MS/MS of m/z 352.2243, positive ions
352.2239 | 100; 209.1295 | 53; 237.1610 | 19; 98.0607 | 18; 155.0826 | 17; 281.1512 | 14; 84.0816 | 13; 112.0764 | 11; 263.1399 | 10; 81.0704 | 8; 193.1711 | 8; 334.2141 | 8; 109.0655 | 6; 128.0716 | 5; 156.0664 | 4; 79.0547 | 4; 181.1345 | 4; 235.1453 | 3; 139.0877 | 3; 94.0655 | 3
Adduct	[M+H]+
Formula	C18H29N3O4
Groups	carboxylic acid, amide, urea, piperidine, pyrrolidine
Smiles	C(=O)(O)C(CNC(=O)C1CCCN(C(=O)N2CCCC2)C1)CC1CC1
Instrument	Bruker timsTOF Pro 2
Collision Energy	stepped 20/40/60 eV
Ccs	188.6
